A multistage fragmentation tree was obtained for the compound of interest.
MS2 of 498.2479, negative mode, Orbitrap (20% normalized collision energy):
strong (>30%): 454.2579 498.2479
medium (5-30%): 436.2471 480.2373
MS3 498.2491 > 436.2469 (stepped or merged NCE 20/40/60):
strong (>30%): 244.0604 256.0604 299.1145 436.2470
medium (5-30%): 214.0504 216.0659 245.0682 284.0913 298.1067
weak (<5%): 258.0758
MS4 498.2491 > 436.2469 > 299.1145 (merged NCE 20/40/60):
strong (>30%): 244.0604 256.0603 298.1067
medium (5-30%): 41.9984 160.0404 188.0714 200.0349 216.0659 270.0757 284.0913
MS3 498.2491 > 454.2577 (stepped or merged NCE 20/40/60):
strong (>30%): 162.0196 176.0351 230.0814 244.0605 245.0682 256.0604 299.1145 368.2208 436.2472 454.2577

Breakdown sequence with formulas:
C28H36NO7- -(CO2)-> C27H36NO5-
Which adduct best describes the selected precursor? [M-H]-. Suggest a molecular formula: C28H37NO7. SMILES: CC(C)=CCCC(C)=CCCC(C)=CCc1c(O)cc2c(c1O)CN(C(CCC(=O)O)C(=O)O)C2=O. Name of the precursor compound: 2-[5,7-dihydroxy-3-oxo-6-[(2E,6E)-3,7,11-trimethyldodeca-2,6,10-trienyl]-1H-isoindol-2-yl]pentanedioic acid.
